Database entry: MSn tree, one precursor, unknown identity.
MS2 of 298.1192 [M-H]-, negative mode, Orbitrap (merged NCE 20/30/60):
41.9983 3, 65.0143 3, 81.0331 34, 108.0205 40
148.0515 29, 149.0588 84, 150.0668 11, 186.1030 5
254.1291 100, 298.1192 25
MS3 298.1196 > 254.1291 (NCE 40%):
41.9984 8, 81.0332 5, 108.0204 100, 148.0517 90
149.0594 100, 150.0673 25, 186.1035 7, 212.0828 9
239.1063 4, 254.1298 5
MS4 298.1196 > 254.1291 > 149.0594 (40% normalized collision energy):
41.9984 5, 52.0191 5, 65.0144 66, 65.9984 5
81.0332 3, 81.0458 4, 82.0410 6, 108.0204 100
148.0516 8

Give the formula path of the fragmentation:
C16H16N3O3- -(CO2)-> C15H16N3O- -(C8H9)-> C7H7N3O-
Anyone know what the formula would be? C16H17N3O3. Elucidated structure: c1ccc(C(C)n2ccc(NC(=O)C3(C(=O)O)CC3)n2)cc1.
